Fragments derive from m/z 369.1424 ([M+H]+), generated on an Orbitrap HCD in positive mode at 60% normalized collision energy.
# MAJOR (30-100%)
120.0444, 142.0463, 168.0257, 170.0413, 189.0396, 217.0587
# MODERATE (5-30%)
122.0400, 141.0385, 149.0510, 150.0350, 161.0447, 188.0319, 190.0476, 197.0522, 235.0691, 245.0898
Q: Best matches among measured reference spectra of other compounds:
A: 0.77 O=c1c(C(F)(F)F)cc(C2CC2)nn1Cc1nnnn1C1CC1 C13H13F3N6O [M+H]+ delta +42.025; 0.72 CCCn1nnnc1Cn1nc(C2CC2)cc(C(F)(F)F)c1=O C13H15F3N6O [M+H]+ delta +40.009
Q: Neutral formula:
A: C18H19F3N2O3
Q: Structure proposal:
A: COc1ccc(OCCCn2nc(C3CC3)cc(C(F)(F)F)c2=O)cc1
